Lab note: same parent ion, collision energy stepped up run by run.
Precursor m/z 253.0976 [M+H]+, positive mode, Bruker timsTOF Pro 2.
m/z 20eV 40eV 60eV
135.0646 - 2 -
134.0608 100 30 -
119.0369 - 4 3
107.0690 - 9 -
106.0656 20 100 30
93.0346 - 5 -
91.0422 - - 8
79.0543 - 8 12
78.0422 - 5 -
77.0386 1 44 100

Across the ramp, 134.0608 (C8H8NO+) is the base peak at the low end and 77.0386 (C6H5+) at the high end.
Fragments: 134.0608 C8H8NO+, 106.0656 C7H8N+, 79.0543 C6H7+, 77.0386 C6H5+
Formula: C15H12N2O2
Smiles: CN(C(=O)Oc1ccc(C#N)cc1)c1ccccc1
